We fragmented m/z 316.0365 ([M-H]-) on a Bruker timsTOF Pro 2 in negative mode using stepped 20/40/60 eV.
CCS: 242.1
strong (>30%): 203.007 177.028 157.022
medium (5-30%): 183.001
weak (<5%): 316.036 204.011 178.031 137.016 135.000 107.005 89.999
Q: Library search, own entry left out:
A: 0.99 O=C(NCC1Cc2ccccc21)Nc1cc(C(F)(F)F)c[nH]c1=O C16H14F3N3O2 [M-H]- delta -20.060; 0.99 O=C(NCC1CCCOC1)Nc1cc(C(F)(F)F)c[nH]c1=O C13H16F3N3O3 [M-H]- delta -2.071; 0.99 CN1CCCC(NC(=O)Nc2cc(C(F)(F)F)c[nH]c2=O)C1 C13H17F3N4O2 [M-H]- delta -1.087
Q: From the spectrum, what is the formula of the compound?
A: C12H10F3N3O2S
Q: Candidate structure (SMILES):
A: O=C(NCc1ccsc1)Nc1cc(C(F)(F)F)c[nH]c1=O
